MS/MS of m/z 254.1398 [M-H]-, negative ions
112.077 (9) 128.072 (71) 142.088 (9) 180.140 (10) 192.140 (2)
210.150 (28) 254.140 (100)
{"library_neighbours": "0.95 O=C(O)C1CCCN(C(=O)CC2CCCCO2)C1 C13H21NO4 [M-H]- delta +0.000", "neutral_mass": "255.1471", "candidate_formulas": "C13H21NO4 (+0.1 ppm), C10H22FNO5 (-4.4 ppm), C11H18FN5O (-9.6 ppm); 9 CHNOPSFCl formulas within 10 ppm", "formula": "C13H21NO4", "smiles": "CC1(C(=O)O)CCN(C(=O)CC2CCOCC2)C1", "instrument": "Bruker timsTOF Pro 2", "collision_energy": "20/40/60 eV combined", "ccs": "163.9"}
